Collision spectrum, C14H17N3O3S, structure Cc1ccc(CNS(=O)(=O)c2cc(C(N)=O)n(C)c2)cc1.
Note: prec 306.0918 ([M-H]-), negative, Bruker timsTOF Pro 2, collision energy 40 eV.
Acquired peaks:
| m/z | rel. int. |
|---|---|
| 77.9664 | 13 |
| 80.0505 | 16 |
| 81.0455 | 10 |
| 116.0536 | 4 |
| 123.0571 | 62 |
| 144.0125 | 38 |
| 159.0226 | 100 |
| 187.0174 | 15 |
